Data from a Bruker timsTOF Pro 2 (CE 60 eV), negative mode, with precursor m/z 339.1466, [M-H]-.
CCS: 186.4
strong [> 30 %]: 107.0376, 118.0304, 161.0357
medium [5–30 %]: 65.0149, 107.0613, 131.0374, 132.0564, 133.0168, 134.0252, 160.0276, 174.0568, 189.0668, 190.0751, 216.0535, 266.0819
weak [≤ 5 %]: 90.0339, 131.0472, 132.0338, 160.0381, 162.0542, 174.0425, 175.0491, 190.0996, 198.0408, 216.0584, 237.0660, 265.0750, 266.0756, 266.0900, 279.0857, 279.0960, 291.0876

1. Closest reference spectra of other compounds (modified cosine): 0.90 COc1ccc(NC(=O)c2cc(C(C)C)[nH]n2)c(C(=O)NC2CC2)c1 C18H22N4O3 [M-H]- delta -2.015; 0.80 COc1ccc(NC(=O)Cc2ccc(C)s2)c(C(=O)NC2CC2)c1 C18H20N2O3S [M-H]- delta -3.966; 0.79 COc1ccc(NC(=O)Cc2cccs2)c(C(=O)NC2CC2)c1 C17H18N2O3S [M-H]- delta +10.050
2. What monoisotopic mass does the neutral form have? 340.1535
3. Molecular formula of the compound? C18H20N4O3
4. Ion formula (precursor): C18H19N4O3-
5. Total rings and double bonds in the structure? 11
6. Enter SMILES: COc1ccc(NC(=O)c2cc(C3CC3)[nH]n2)c(C(=O)NC2CC2)c1
